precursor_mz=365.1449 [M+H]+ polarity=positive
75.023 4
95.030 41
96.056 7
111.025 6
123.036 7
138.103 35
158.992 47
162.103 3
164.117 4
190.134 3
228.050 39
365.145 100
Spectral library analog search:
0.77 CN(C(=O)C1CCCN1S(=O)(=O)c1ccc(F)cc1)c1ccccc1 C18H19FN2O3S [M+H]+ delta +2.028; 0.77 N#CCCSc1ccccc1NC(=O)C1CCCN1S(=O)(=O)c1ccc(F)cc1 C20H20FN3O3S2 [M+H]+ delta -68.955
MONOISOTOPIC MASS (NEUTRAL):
364.1369
MolecularFormula:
C17H21FN4O2S
Q: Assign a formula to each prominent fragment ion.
228.050 C10H11FNO2S+, 158.992 C6H4FO2S+, 95.030 C6H4F+
Annotated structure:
N1(S(=O)(=O)c2ccccc2F)CCCC1c1nnc2n1CCCCC2
MS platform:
Bruker timsTOF Pro 2
Which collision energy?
20/40/60 eV combined
CCS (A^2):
178.7
